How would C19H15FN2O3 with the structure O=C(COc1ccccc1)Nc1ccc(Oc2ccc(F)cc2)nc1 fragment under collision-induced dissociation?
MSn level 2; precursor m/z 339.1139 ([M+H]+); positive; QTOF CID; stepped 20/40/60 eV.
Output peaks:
Tall (over 30%): 107.0603; 339.1148 | Medium (5 to 30%): 96.0379; 135.0560; 176.0753; 204.0701; 217.0777; 245.0725
